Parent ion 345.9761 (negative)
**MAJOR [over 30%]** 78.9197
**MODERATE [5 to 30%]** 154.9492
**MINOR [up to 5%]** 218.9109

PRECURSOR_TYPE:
[M-H]-
Formula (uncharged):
C12H14BrNO4S
Looking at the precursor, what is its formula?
C12H13BrNO4S-
Report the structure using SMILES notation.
O=C(O)C1CCCCN1S(=O)(=O)c1ccc(Br)cc1
Instrument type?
Bruker timsTOF Pro 2
Energy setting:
60 eV
Collision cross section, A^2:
167.2
